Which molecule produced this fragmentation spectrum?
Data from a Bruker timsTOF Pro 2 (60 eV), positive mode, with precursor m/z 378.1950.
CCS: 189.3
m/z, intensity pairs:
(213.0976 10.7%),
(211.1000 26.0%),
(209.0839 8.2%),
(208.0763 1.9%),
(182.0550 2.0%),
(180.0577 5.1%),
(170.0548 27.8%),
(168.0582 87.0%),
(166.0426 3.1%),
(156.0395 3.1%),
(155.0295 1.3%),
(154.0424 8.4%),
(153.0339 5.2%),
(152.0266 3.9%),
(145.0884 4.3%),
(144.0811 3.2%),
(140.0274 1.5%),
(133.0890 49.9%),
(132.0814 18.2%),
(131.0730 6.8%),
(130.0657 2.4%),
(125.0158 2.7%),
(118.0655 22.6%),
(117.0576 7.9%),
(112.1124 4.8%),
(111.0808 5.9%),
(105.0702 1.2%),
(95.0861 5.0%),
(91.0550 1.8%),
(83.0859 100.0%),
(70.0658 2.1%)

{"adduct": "[M+H]+", "formula": "C20H28ClN3O2", "smiles": "Cc1ccc(Cl)cc1N1CCN(C(=O)CNC(=O)C2CCCCC2)CC1"}
